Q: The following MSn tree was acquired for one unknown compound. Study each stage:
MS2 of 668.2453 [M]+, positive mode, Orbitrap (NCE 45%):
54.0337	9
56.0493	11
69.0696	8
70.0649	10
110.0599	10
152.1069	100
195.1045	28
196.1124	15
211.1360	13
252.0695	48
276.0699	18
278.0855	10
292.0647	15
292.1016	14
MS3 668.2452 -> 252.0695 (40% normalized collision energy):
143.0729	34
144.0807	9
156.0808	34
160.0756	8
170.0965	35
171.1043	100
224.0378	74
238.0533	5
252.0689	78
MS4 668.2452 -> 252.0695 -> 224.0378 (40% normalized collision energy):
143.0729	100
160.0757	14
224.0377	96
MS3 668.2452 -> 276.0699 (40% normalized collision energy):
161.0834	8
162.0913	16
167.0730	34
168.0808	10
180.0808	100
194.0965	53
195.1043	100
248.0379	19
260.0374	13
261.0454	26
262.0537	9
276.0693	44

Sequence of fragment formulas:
C34H42N3O7S2+ -(C22H28N2O4S)-> C12H14NO3S+ -(C2H4)-> C10H10NO3S+
C34H42N3O7S2+ -(C20H28N2O4S)-> C14H14NO3S+
FORMULA	C34H42N3O7S2+
NAME	Cy3-YNE
SMILES	C#CCNC(=O)CCCCC[N+]1=C(C=CC=C2N(CC)c3ccc(S(=O)(=O)O)cc3C2(C)C)C(C)(C)c2cc(S(=O)(=O)O)ccc21
